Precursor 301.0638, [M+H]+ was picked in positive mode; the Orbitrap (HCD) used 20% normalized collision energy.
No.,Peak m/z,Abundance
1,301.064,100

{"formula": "C13H14F2N2S2", "smiles": "CSc1cccc2sc(N3CCC(F)(F)CC3)nc12"}
